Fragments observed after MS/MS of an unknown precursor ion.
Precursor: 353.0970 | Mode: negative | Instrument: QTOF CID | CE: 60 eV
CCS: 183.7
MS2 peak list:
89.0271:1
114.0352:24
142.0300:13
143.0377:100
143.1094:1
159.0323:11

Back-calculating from [M-H]-, 353.0970 + 1.0073 yields a neutral mass of 354.1043 Da.
10 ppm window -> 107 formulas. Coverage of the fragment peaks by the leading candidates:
C9H14ClF3N10 -0.2 ppm, 99%
C10H20FN6O3PS +1.0 ppm, 100%
C19H18N2O3S +1.3 ppm, 100%
C11H14N8O6 +1.8 ppm, 99%
C16H19FN2O4S -1.9 ppm, 100%
Fragment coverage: C19H18N2O3S equals C16H19FN2O4S. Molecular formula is C19H18N2O3S (+1.3 ppm, RDBE 12).
Product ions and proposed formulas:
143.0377 C9H5NO-, loss of C10H12NO2S
142.0300 C9H4NO-, loss of C10H13NO2S
114.0352 C8H4N-, loss of C11H13NO3S
Record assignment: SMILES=CC1c2ccccc2CCN1S(=O)(=O)c1ccc2[nH]c(=O)ccc2c1; formula=C19H18N2O3S
Stereochemical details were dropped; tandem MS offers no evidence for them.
